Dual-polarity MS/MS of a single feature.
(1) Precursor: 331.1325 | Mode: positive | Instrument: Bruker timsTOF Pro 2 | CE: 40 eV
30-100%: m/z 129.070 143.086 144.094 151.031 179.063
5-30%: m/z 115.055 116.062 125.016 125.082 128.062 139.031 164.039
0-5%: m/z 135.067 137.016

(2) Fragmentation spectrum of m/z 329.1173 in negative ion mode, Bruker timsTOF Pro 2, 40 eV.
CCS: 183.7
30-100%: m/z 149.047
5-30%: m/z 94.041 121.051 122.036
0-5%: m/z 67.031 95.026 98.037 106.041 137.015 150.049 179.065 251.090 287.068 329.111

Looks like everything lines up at 330.1252 from 331.1325 as [M+H]+, 330.1246 from 329.1173 as [M-H]- neutral.
1. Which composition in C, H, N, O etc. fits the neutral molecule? C17H19ClN4O
2. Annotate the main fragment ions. from the [M+H]+ precursor, 179.063 C11H12Cl+, 151.031 C9H8Cl+, 144.094 C11H12+, 143.086 C11H11+, 129.070 C10H9+
3. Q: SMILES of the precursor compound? CC1CC(C(=O)NCc2nccc(N)n2)(c2cccc(Cl)c2)C1
4. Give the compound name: N-[(4-aminopyrimidin-2-yl)methyl]-1-(3-chlorophenyl)-3-methylcyclobutane-1-carboxamide
